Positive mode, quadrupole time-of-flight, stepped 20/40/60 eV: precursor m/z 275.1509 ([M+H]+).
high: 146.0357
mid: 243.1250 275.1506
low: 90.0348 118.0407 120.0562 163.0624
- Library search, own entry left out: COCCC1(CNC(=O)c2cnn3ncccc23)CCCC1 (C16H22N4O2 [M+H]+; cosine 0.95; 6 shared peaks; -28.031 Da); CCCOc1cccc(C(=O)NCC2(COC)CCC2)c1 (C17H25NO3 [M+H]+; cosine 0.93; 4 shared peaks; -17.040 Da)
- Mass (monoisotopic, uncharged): 274.1430
- What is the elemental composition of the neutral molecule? C14H18N4O2
- Degree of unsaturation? 8
- Predicted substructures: amide; methoxy; pyrazole
- Give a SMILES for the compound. COC1CCCCC1NC(=O)c1cnn2ncccc12
